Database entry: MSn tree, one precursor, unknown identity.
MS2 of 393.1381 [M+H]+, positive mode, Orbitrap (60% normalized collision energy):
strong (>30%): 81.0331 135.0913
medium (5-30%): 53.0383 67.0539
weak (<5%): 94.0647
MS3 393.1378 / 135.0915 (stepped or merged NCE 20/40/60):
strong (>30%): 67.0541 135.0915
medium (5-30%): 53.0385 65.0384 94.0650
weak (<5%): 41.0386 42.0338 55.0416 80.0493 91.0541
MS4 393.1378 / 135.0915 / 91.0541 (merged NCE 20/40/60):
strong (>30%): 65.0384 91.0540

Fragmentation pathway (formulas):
C21H21N4O2S+, minus C13H10N2O2S gives C8H11N2+, minus CH4N2 gives C7H7+
Formula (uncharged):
C21H20N4O2S
Candidate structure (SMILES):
c12ccccc1sc(C(=O)N(Cc1ccco1)Cc1nn(C)c3c1CCC3)n2
